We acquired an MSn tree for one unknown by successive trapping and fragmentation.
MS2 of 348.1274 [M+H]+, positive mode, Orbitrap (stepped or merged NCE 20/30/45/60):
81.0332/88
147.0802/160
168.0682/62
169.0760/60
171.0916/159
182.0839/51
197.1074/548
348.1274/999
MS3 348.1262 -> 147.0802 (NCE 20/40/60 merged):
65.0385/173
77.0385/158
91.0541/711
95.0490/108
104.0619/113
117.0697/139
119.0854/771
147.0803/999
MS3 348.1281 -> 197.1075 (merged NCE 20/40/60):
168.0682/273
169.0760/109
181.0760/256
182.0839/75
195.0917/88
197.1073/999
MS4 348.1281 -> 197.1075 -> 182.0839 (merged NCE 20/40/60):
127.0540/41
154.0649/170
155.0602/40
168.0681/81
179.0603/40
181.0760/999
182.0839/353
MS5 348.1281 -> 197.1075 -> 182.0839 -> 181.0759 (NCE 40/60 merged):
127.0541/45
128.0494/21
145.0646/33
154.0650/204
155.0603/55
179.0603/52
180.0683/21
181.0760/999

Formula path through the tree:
C19H18N5S+ -(C6H5N3S)-> C13H13N2+ -(CH3)-> C12H10N2+ -(H)-> C12H9N2+
1. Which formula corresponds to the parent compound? C19H17N5S
2. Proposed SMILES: c1cnc2nc(C3CCN(c4nc5cnccc5s4)CC3)ccc2c1
